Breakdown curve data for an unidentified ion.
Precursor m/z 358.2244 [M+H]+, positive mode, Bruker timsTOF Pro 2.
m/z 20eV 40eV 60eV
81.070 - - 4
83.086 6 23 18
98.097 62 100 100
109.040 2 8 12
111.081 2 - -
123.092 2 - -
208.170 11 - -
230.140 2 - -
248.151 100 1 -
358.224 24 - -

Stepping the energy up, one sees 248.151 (C12H18N5O+) lose its lead to 98.097 (C6H12N+).
formula: C19H27N5O2
smiles: Cn1cc(-c2nc(C3CCCCCN3C(=O)C3CCCCC3)no2)cn1
